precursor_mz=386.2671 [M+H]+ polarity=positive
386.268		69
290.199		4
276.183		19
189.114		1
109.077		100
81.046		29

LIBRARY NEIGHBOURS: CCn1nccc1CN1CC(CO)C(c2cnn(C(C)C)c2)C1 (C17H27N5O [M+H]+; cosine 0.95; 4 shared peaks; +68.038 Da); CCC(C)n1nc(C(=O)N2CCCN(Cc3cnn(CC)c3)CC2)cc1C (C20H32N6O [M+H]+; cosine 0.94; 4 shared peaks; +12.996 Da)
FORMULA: C20H31N7O
FRAGMENTS: 290.199 C15H24N5O+, 276.183 C14H22N5O+, 109.077 C6H9N2+, 81.046 C4H5N2+
SMILES: CCn1cc(CN(C(=O)c2nc(C)c(C)c(N3CCC(N)C3)n2)C(C)C)cn1
INSTRUMENT: Bruker timsTOF Pro 2
COLLISION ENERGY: 20/40/60 eV combined
CCS: 196.6
